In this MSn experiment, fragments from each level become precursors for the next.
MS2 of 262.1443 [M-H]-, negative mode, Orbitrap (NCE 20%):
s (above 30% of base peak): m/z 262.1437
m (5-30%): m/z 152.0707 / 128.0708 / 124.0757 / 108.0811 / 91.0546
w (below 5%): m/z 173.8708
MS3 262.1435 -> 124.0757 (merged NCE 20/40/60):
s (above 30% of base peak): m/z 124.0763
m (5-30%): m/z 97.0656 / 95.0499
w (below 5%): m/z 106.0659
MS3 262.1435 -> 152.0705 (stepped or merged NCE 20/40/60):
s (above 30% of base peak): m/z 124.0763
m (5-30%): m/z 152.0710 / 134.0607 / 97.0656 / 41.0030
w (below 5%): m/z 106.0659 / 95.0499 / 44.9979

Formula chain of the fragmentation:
C15H20NO3- -(C7H10O)-> C8H10NO2-
Formula	C15H21NO3
Smiles	O=C(O)C1(NC(CO)Cc2ccccc2)CCCC1
